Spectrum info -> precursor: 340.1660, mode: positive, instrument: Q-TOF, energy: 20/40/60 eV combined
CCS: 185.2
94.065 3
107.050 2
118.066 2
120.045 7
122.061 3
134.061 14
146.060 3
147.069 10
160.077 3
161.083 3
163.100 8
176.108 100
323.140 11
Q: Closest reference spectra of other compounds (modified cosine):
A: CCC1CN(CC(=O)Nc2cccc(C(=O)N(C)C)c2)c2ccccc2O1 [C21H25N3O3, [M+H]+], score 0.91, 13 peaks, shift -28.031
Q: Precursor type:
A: [M+H]+
Q: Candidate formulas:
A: C19H21N3O3 (+1.3 ppm), C16H25ClF3NO (+3.1 ppm), C16H28ClF2NS (-3.5 ppm); 45 CHNOPSFCl formulas within 10 ppm
Q: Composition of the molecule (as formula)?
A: C19H21N3O3
Q: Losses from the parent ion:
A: H3N (ammonia) to 323.140
Q: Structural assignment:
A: CCC1CN(CC(=O)Nc2ccccc2C(N)=O)c2ccccc2O1
